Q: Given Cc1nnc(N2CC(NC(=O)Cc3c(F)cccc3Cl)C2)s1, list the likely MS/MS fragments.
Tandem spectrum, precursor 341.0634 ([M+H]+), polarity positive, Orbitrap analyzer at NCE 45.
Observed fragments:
54.0338:10 56.0494:15 86.0057:10 95.0602:16 113.0166:15 116.0276:14 128.0276:13 143.0058:48 154.0433:100 171.0700:47 226.0434:7 341.0639:9
